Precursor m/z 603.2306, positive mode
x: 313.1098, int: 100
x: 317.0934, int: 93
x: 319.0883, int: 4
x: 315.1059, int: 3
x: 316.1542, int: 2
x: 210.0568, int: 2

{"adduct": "[2M+Na]+", "formula": "C14H18N4OS", "fragments": "313.1098 C14H18N4NaOS+", "rdbe": "8", "instrument": "Bruker timsTOF Pro 2", "collision_energy": "40 eV", "ccs": "237.1"}
